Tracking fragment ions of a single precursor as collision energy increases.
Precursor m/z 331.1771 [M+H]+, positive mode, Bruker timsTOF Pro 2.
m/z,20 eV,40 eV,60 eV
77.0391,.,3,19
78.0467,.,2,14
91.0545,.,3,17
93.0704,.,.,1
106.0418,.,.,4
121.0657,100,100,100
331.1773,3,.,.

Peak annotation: 121.0657 C8H9O+; 91.0545 C7H7+; 78.0467 C6H6+; 77.0391 C6H5+. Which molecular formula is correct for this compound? C17H22N4O3. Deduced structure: COc1ccc(Cn2ccc(NC(=O)N3CCOC(C)C3)n2)cc1.
